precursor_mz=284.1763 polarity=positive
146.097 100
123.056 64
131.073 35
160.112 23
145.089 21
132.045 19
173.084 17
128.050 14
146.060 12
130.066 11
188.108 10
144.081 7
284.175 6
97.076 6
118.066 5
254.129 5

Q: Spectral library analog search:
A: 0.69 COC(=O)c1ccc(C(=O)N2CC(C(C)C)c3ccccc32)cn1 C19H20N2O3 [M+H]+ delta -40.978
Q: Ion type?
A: [M+H]+
Q: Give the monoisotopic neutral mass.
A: 283.1685
Q: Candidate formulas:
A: C17H21N3O (+2.0 ppm), C9H25N5O3S (+4.3 ppm), C11H23F2N3O3 (-6.1 ppm), C12H21F4N3 (+6.6 ppm), C14H25N3OS (-9.9 ppm); 15 CHNOPSFCl formulas within 10 ppm
Q: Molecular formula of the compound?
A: C17H21N3O
Q: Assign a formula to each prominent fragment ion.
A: 173.084 C11H11NO+, 160.112 C11H14N+, 146.097 C10H12N+, 146.060 C9H8NO+, 145.089 C10H11N+, 131.073 C9H9N+, 128.050 C9H6N+, 123.056 C6H7N2O+
Q: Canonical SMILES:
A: Cc1cnn(C)c1C(=O)N1c2ccccc2C(C)(C)C1C
Q: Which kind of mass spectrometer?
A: Bruker timsTOF Pro 2
Q: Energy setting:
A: 40 eV
Q: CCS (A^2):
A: 168.8
